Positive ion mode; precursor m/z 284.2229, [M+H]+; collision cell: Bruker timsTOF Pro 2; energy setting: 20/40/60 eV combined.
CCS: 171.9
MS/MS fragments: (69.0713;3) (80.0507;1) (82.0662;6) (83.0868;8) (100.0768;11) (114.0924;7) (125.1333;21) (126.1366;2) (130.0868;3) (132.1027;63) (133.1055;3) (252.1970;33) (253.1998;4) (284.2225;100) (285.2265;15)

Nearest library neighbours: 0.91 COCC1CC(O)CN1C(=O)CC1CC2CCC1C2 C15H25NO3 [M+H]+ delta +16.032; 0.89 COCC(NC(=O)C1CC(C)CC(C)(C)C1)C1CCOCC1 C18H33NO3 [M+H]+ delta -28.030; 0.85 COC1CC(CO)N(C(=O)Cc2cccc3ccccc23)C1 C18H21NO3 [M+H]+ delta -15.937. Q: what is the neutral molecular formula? C16H29NO3. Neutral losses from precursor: CH4O (methanol) to 252.1970. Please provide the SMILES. C1(C(=O)N2CC(O)CC2COC)CC(C)CC(C)(C)C1.
